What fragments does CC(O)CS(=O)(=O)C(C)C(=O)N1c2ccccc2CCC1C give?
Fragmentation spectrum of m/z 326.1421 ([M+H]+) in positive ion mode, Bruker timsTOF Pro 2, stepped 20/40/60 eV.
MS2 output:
106.0659, 314; 120.0813, 127; 132.0815, 354; 146.0971, 180; 147.1043, 98; 148.1127, 462; 170.0972, 111; 188.1078, 704; 202.1234, 133; 203.1313, 1000; 308.1324, 828; 326.1427, 494
CCS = 167.9
